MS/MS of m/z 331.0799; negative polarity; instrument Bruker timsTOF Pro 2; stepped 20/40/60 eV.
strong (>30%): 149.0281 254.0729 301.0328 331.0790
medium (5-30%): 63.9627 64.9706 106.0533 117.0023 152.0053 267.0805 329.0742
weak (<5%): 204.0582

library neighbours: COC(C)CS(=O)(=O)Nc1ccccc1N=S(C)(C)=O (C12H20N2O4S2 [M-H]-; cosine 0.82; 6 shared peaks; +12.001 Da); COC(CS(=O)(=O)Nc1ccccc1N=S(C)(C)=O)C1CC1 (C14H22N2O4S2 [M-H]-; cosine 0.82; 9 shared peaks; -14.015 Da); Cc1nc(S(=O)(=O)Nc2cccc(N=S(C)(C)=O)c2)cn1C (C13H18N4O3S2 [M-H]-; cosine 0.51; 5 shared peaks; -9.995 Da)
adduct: [M-H]-
formula: C13H20N2O4S2
groups: aniline nitrogen; sulfonamide; benzene ring
smiles: CS(C)(=O)=Nc1ccccc1NS(=O)(=O)CC1CCCO1
